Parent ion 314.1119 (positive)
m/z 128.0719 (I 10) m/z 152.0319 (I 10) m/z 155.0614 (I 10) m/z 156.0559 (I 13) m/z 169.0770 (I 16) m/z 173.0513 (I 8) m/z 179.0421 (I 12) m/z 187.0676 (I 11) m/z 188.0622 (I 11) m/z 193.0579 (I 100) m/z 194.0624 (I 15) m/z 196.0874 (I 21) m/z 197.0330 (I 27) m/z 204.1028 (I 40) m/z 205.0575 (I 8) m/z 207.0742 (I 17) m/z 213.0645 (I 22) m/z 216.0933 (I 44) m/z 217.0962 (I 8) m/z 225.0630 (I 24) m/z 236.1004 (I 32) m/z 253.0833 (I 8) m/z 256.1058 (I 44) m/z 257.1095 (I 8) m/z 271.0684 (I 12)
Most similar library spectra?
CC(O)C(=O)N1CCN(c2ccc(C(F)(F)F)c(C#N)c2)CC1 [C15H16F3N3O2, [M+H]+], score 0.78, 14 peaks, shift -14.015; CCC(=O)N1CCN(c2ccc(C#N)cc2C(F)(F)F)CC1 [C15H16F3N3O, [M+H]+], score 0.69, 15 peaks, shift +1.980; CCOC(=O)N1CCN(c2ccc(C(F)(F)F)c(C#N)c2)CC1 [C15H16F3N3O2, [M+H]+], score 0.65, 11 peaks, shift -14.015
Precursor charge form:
[M+H]+
Monoisotopic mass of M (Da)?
313.1038
Which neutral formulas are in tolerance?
C16H18ClF2NO (+0.4 ppm), C14H14F3N3O2 (+2.6 ppm), C11H18F3N3O2S (-8.2 ppm), C20H12FN3 (+9.9 ppm); 46 CHNOPSFCl formulas within 10 ppm
Neutral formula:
C14H14F3N3O2
Note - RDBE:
8
Candidate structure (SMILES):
N#Cc1cc(N2CCN(C(=O)CO)CC2)ccc1C(F)(F)F
Instrument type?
Bruker timsTOF Pro 2
Which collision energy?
40 eV
Collision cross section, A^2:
171.8
